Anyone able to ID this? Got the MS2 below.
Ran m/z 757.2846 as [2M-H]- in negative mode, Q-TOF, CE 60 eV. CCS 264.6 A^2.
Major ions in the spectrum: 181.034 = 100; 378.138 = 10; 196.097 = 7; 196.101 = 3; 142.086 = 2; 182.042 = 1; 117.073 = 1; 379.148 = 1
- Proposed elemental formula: C19H25NO5S
- How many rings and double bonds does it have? 8
- Resolved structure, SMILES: CC1(C(=O)O)CCN(C(=O)CCS(=O)(=O)c2ccc3c(c2)CCC3)CC1
